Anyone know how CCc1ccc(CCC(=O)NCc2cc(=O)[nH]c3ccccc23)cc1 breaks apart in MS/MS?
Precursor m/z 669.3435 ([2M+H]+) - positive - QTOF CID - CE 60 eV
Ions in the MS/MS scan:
m/z 335.1752 I 999 "C21H23N2O2+"; m/z 317.1684 I 56 "C21H21N2O+"; m/z 175.0876 I 752 "C10H11N2O+"; m/z 158.0602 I 195 "C10H8NO+"; m/z 133.1002 I 121 "C10H13+"; m/z 130.0658 I 435 "C9H8N+"; m/z 119.0850 I 68 "C9H11+"
CCS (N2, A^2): 248.8
